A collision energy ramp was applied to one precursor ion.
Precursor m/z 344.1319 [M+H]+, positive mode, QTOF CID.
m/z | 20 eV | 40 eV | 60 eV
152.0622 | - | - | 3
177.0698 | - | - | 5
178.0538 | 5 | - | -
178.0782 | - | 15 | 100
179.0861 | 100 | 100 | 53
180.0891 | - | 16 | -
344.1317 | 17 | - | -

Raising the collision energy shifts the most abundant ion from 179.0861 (C14H11+) to 178.0782 (C14H10+).
Formula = C19H21NO3S
Smiles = CCCS(=O)(=O)CC(=O)N1Cc2ccccc2-c2ccccc2C1
Name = 1-{9-azatricyclo[9.4.0.0,2,7]pentadeca-1(15),2,4,6,11,13-hexaen-9-yl}-2-(propane-1-sulfonyl)ethan-1-one
